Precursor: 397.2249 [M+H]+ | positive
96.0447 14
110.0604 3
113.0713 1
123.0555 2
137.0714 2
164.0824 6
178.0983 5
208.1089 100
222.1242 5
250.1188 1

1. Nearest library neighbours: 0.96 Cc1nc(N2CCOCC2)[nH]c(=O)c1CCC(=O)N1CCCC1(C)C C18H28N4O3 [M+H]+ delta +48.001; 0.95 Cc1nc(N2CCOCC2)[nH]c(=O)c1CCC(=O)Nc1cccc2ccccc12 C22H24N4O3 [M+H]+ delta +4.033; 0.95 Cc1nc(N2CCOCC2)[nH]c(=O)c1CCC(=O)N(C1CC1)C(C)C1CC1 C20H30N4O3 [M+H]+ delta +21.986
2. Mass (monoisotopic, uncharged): 396.2161
3. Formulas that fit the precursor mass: C14H33ClN8OS (-2.6 ppm), C22H28N4O3 (+3.7 ppm), C16H33ClN4O5 (+9.3 ppm); 62 CHNOPSFCl formulas within 10 ppm
4. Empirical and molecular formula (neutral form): C22H28N4O3
5. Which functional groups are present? amide; benzene ring; morpholine; pyrimidine
6. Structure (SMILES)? Cc1nc(N2CCOCC2)[nH]c(=O)c1CCC(=O)N1Cc2ccccc2CC1C
7. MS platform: Bruker timsTOF Pro 2
8. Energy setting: 60 eV
9. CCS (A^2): 206.6
